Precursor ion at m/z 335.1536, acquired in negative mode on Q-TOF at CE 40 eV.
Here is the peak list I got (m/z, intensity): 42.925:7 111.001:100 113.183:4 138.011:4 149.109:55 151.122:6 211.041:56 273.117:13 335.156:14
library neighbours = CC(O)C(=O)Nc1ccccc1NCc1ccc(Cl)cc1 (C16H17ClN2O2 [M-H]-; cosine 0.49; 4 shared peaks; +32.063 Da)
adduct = [M-H]-
neutral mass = 336.1605
candidate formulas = C18H25ClN2O2 (+1.3 ppm), C16H30ClO3P (-3.7 ppm), C13H26Cl2N6 (+3.8 ppm), C9H24N10S2 (-5.4 ppm), C19H28OS2 (+8.1 ppm); 42 CHNOPSFCl formulas within 10 ppm
formula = C18H25ClN2O2
rdbe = 7
smiles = CC(O)C(=O)NC(c1ccc(Cl)cc1)C1CC2CCC(C1)N2C
